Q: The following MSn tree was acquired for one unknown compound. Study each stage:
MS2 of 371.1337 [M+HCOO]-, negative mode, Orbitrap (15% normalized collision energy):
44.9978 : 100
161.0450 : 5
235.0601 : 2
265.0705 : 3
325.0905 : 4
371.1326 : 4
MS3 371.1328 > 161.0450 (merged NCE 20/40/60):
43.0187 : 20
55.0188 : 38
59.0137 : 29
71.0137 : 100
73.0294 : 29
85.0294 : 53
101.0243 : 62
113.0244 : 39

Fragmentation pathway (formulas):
C17H23O9- -(C11H14O4)-> C6H9O5-
{"formula": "C16H22O7", "class": "Organooxygen compounds / Carbohydrates and carbohydrate conjugates", "smiles": "C=CCc1ccc(OC2OC(CO)C(O)C(O)C2O)c(OC)c1", "name": "Eugenyl glucoside"}
